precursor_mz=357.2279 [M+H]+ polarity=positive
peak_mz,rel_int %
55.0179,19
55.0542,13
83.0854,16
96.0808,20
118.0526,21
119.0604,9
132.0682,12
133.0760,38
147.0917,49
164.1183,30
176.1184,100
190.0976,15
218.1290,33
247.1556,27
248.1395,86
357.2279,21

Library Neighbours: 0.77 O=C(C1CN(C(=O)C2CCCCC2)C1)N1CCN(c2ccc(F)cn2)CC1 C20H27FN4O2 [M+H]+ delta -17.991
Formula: C20H28N4O2
Smiles: O=C(C1CN(C(=O)C2CCCCC2)C1)N1CCC(c2ccncn2)CC1
Instrument: Orbitrap ID-X, MSn scans merged into one pseudo-MS2
Collision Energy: merged NCE 20/30/40/60
